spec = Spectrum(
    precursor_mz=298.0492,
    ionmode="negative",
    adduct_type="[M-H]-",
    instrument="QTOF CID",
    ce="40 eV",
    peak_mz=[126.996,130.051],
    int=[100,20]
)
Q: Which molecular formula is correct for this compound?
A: C13H14ClNO5
Q: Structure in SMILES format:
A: OC(=O)C1CN(C(=O)COc2ccccc2Cl)CCO1
